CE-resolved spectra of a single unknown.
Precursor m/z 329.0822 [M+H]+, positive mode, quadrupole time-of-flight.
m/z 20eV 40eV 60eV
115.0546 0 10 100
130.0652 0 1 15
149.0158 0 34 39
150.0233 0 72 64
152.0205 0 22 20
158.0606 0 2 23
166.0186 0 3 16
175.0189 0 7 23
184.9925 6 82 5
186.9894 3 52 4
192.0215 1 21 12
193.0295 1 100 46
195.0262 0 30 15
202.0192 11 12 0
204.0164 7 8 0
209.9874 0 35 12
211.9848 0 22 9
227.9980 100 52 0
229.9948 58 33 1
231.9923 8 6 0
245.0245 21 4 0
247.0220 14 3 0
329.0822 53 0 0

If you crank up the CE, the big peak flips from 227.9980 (C10H8Cl2NO+) to 115.0546 (C9H7+).
Fragments	245.0245 C10H11Cl2N2O+, 227.9980 C10H8Cl2NO+, 209.9874 C10H6Cl2N+, 202.0192 C9H10Cl2N+, 192.0215 C10H7ClNO+, 184.9925 C9H7Cl2+, 158.0606 C10H8NO+, 150.0233 C9H7Cl+
Formula	C15H18Cl2N2O2
Smiles	O=C(NC1CCOCC1)N1CCc2c(Cl)cc(Cl)cc2C1
